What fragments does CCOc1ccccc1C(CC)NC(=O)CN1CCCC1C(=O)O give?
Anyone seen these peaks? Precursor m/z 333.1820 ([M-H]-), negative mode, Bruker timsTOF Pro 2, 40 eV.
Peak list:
strong, 30-100% | 126.0556 [C6H8NO2-] 127.0875 [C6H11N2O-] 133.0654 [C9H9O-] 153.0667 [C7H9N2O2-]
medium, 5-30% | 93.0344 [C6H5O-] 110.0614 [C6H8NO-] 120.0455 [C7H6NO-] 125.0349 [C5H5N2O2-] 150.0923 [C9H12NO-] 171.0775 [C7H11N2O3-] 231.1147 [C13H15N2O2-]
weak, 0-5% | 261.1614 [C15H21N2O2-]
